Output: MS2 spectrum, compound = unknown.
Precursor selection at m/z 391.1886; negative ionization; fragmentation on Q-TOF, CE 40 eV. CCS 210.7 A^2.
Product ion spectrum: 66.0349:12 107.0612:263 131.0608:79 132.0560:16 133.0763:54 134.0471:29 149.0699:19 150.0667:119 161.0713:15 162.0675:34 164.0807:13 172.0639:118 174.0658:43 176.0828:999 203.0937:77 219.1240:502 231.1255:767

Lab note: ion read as [M-H]-, so M = 391.1886 + 1.0073 = 392.1959 Da.
Formula: C21H24N6O2, -0.5 ppm, RDBE 13 (one of 86 candidates at 10 ppm).
Product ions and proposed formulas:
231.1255 C12H15N4O-, loss of C9H8N2O
219.1240 C11H15N4O-, loss of C10H8N2O
203.0937 C10H11N4O-, loss of C11H12N2O
176.0828 C9H10N3O-, loss of C12H13N3O
150.0667 C7H8N3O-, loss of C14H15N3O
131.0608 C8H7N2-, loss of C13H16N4O2
107.0612 C6H7N2-, loss of C15H16N4O2
Substructure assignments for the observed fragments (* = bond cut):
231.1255 *CN1CCN(C(=O)c2cc(C3CC3)[nH]n2)CC1
219.1240 *N1CCN(C(=O)c2cc(C3CC3)[nH]n2)CC1
150.0667 *N(*)C(=O)c1cc(C2CC2)[nH]n1
107.0612 *c1cc(C2CC2)[nH]n1
We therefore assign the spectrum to c1c(C(=O)N2CCN(Cc3nc(-c4ccccc4C)no3)CC2)n[nH]c1C1CC1, a compound of formula C21H24N6O2.
